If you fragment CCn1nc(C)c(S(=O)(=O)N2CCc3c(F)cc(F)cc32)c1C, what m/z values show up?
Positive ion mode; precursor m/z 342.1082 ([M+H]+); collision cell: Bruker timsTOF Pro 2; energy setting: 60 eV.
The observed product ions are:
peak(109.077, 100) peak(124.100, 33)
peak(154.047, 15) peak(95.061, 10)
peak(96.069, 9) peak(108.081, 9)
peak(80.050, 5) peak(123.093, 4)
peak(127.036, 4) peak(81.057, 3)
peak(81.045, 2)
Ion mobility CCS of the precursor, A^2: 173.8
